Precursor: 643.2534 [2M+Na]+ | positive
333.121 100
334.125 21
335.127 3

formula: C18H18N2O3
instrument: Bruker timsTOF Pro 2
collision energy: 20 eV
ccs: 245.3
